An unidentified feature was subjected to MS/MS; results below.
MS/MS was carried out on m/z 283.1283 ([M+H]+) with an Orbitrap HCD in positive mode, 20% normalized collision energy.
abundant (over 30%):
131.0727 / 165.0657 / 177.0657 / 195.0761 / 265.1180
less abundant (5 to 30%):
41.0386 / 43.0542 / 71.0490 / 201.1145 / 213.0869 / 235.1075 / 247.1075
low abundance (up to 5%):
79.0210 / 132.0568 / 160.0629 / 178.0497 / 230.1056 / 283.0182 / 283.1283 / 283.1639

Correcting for [M+H]+, the parent compound comes out at 283.1283 - 1.0073 = 282.1210 Da.
The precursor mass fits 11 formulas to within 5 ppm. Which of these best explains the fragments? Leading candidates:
C11H20F2N2O2S -1.2 ppm, 61%
C13H18N2O5 -1.9 ppm, 96%
C12H24FO2PS -3.0 ppm, 61%
Checked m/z 201.1145 again - fits C13H15NO+ under C13H18N2O5, nothing fits under C11H20F2N2O2S.
The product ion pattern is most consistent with C13H18N2O5 (mass error -1.9 ppm, RDBE 6).
Explaining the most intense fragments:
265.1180 C13H17N2O4+, loss of water (H2O)
195.0761 C9H11N2O3+, loss of C4H8O2
177.0657 C9H9N2O2+, loss of C4H10O3
165.0657 C8H9N2O2+, loss of C5H10O3
131.0727 C9H9N+, loss of C4H10NO5
Which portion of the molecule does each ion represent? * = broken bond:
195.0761 *NC(CO)C(O)c1ccc([N+](*)=O)cc1
What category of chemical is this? Benzenoids > Benzene and substituted derivatives
Matched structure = Corynecin III, C13H18N2O5, CC(C)C(=O)NC(CO)C(O)c1ccc([N+](=O)[O-])cc1
